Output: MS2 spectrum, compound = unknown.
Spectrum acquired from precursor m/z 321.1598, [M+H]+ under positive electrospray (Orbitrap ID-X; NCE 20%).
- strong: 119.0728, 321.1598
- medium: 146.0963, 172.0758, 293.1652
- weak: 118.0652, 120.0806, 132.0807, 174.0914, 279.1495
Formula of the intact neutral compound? C20H20N2O2
Best-matching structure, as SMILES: CCc1ccccc1N1C(=O)CC(N2CCc3ccccc32)C1=O
